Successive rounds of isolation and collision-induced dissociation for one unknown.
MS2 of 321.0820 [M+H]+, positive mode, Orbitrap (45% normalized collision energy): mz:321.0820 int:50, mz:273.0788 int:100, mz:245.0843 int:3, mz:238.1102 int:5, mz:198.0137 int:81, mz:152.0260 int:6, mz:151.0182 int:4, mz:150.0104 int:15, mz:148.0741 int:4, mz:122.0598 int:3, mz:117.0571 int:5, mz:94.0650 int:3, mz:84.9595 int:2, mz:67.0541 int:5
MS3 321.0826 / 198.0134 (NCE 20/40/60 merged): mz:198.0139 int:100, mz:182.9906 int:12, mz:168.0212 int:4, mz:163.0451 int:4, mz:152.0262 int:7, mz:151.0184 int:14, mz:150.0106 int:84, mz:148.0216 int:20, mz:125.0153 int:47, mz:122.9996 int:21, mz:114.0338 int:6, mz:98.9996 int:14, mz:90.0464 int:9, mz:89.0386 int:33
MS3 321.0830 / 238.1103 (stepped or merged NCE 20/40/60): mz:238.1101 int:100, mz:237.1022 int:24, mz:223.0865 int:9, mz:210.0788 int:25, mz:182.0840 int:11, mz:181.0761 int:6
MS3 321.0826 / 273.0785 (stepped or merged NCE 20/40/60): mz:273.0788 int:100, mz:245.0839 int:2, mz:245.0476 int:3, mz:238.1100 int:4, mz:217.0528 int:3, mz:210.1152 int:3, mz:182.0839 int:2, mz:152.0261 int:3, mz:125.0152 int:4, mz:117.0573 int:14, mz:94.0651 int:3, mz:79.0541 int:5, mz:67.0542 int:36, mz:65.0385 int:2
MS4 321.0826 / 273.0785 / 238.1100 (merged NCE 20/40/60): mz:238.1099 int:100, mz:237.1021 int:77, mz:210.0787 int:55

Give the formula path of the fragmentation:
C16H18ClN2OS+, minus CH4ClS gives C15H14N2O+
C16H18ClN2OS+, minus CH4S gives C15H14ClN2O+, minus Cl gives C15H14N2O+
Q: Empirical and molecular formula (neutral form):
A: C16H17ClN2OS
Q: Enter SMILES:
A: CSc1nc2c(c(=O)n1-c1cccc(Cl)c1C)CCCC2
Q: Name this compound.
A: 3-(3-chloro-2-methylphenyl)-2-(methylsulfanyl)-3,4,5,6,7,8-hexahydroquinazolin-4-one
